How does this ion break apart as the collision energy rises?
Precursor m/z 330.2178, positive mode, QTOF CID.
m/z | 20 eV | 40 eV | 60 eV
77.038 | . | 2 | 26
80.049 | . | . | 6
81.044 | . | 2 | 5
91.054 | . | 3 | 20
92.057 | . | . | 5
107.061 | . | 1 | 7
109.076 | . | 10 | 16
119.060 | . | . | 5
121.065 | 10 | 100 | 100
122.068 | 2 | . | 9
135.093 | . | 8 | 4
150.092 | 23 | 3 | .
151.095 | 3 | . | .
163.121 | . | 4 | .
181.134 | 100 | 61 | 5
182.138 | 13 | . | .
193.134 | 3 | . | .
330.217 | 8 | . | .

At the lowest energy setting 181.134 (C10H17N2O+) is the base peak; at the highest, 121.065 (C8H9O+) is.
So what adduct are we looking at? [M+H]+. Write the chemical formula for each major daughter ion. 181.134 C10H17N2O+, 150.092 C9H12NO+, 121.065 C8H9O+, 109.076 C6H9N2+, 91.054 C7H7+, 77.038 C6H5+. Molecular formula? C19H27N3O2. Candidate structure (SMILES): CCn1cc(C2OCCCC2CNCc2cccc(CO)c2)cn1.
